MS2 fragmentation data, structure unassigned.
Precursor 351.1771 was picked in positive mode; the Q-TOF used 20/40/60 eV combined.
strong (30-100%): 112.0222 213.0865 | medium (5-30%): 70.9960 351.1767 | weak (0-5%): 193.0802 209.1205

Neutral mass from [M+H]+: 351.1771 - 1.0073 = 350.1698 Da.
Formula: C16H23FN6S, +2.7 ppm, RDBE 8 (one of 47 candidates at 10 ppm).
MS2 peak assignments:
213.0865 C10H14FN2S+, loss of C6H10N4
112.0222 C5H6NS+, loss of C11H18FN5
Parts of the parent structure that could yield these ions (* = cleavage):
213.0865 *CC1CC(F)CN1Cc1csc(C)n1
112.0222 *Cc1csc(C)n1
Match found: C16H23FN6S / Cc1nc(CN2CC(F)CC2CN(C)Cc2nccc(N)n2)cs1
